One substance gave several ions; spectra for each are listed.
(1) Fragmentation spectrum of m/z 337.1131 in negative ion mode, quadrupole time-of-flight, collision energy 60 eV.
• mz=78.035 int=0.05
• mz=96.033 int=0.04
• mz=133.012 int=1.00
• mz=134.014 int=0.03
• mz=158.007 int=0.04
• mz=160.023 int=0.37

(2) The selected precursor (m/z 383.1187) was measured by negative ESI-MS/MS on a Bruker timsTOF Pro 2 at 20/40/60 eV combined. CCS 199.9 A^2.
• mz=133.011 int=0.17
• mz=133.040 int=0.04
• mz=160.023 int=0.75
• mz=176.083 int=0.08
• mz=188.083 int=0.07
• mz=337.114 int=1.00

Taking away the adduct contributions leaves 338.1204 from 337.1131 as [M-H]-, 338.1205 from 383.1187 as [M+HCOO]-.
Q: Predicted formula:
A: C18H18N4OS
Q: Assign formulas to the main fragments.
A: from the [M+HCOO]- precursor, 337.114 C18H17N4OS-, 176.083 C9H10N3O-, 160.023 C9H6NS-, 133.040 C7H5N2O-
Q: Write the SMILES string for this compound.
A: CC(NC(=O)NCc1cccnc1)c1nc(-c2ccccc2)cs1
